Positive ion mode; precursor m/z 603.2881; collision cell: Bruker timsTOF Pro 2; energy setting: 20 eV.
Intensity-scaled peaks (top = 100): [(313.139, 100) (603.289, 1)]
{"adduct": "[2M+Na]+", "neutral_mass": "290.1491", "formula": "C13H18N6O2", "fragments": "313.139 C13H18N6NaO2+", "rdbe": "8"}
